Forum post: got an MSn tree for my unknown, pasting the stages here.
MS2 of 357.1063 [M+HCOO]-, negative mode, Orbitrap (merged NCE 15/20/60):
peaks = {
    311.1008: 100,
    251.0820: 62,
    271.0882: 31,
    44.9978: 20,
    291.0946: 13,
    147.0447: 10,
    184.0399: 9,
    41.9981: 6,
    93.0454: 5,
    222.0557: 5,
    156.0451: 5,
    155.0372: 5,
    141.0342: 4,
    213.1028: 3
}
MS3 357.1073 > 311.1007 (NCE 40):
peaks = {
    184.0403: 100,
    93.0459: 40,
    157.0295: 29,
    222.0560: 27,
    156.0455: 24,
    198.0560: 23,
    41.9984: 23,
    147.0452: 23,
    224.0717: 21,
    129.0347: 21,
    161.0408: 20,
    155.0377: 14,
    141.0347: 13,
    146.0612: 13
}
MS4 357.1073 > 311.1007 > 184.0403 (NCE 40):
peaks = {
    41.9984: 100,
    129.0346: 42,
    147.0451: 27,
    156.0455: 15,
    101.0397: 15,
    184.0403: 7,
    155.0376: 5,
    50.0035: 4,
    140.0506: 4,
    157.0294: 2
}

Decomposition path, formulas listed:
C16H16F3N2O4- -(CH2O2)-> C15H14F3N2O2-
1. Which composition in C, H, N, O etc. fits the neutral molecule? C15H15F3N2O2
2. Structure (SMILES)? C(CCC#N)NC(=O)C1Cc2ccccc2OC1C(F)(F)F
